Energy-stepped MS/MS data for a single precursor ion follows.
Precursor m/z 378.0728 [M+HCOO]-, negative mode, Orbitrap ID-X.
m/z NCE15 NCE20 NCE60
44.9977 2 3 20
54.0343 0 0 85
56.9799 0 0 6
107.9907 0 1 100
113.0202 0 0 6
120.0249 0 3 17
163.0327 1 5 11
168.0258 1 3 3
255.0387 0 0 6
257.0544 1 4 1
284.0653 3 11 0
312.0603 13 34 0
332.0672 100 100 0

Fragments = 332.0672 C16H12F2N3OS-; 312.0603 C16H11FN3OS-; 284.0653 C15H11FN3S-; 120.0249 C7H3FN-
Formula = C16H13F2N3OS
Smiles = Cn1nc(-c2cccs2)cc1C(=O)NCc1ccc(F)cc1F
